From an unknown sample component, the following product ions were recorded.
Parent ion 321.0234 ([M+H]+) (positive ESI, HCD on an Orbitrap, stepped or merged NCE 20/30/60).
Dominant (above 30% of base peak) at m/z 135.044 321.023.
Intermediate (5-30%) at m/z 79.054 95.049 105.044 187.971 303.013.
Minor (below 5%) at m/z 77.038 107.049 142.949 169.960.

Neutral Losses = H2O (water) to 303.013
Formula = C14H13BrN2O2
Smiles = COc1ccccc1C(=O)Nc1ccc(Br)c(C)n1
Name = N-(5-bromo-6-methylpyridin-2-yl)-2-methoxybenzamide
